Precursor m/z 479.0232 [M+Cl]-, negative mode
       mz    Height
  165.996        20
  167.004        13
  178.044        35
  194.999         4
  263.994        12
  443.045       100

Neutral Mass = 444.0538
Formula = C17H15F3N4O3S2
Precursor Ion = C17H15ClF3N4O3S2-
Smiles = Cc1nnc2sc(C(=O)NCc3ccc(S(=O)(=O)C(F)(F)F)cc3)c(N)c2c1C
Instrument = Orbitrap ID-X
Collision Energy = NCE 15/20/60 merged
